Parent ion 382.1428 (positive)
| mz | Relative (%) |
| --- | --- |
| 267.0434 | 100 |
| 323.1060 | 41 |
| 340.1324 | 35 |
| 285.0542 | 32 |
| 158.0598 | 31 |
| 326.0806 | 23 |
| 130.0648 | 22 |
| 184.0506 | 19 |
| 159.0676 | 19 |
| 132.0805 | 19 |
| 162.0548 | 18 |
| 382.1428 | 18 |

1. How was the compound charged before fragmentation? [M+H]+
2. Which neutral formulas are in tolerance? C17H23N3O5S (-0.8 ppm), C20H28ClNS2 (+0.9 ppm), C14H21F2N3O7 (+2.0 ppm), C10H20F5N7OS (-3.9 ppm); 56 CHNOPSFCl formulas within 5 ppm
3. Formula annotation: C17H23N3O5S
4. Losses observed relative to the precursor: C2H2O (ketene) to 340.1324
5. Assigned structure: c1(S(=O)(=O)NC(C)(C)C)cc(-c2c(C)noc2NC(C)=O)ccc1OC
6. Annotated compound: N-{4-[3-(TERT-BUTYLSULFAMOYL)-4-METHOXYPHENYL]-3-METHYL-1,2-OXAZOL-5-YL}ACETAMIDE
7. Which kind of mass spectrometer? Orbitrap ID-X
8. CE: merged NCE 15/20/60
